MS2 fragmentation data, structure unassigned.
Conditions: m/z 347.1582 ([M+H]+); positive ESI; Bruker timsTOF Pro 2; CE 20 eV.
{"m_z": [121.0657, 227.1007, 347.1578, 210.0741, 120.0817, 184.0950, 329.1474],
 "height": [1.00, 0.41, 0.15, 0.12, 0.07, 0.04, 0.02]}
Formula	C16H21F3N2O3
Smiles	COC1(C(F)(F)F)CCN(C(=O)NC2CCCc3occc32)CC1
